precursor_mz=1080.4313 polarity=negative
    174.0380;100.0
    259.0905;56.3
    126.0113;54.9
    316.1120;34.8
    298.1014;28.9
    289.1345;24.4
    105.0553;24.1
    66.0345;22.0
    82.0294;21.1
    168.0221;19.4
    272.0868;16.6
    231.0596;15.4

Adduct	[M+HCOO]-
Formula	C55H66ClN7O9S
Fragments	298.1014 C16H16N3OS-, 259.0905 C14H15N2OS-, 126.0113 C6H5ClN-
Smiles	CC(=O)N1c2ccc(-c3ccc(C(=O)NCCOCCOCCOCC(=O)NC(C(=O)N4CC(O)CC4C(=O)NCc4ccc(-c5scnc5C)cc4)C(C)(C)C)cc3)cc2C(Nc2ccc(Cl)cc2)CC1C
Name	MZP-54
Instrument	Orbitrap ID-X
Collision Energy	NCE 60
